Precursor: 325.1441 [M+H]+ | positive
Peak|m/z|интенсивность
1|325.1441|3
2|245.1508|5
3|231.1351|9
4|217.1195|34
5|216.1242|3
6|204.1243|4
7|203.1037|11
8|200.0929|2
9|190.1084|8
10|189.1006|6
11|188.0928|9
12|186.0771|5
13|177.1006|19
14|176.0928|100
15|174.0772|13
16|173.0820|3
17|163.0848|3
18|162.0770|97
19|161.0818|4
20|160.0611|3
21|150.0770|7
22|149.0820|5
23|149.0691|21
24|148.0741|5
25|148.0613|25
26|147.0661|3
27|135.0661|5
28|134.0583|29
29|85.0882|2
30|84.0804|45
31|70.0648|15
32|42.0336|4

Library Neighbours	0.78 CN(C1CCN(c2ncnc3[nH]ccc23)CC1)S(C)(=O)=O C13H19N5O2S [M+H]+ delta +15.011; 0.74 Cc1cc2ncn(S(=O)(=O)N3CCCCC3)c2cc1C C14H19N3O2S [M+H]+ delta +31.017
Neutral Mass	324.1368
Formula	C13H20N6O2S
Rdbe	7
Smiles	CN(C1CCN(c2ncnc3ncn(C)c23)CC1)S(C)(=O)=O
Instrument	Orbitrap ID-X
Collision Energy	NCE 60%
